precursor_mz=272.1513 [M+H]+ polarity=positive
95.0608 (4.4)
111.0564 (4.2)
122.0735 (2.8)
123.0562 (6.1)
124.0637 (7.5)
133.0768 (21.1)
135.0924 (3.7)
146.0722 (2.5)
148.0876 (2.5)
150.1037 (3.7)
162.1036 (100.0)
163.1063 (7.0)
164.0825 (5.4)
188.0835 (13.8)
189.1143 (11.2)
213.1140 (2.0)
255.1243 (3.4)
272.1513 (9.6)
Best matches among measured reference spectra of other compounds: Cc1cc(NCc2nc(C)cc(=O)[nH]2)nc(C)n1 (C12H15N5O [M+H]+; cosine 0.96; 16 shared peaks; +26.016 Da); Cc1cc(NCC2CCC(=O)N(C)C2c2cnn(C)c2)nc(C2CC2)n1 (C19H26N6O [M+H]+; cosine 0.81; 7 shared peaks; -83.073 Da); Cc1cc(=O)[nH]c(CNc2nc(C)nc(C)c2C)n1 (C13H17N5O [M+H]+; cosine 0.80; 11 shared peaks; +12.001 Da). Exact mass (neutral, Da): 271.1433. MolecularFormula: C14H17N5O. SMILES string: c1c(C)nc(CNc2cc(C)nc(C3CC3)n2)[nH]c1=O. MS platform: Bruker timsTOF Pro 2. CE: 40 eV. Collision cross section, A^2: 169.3.
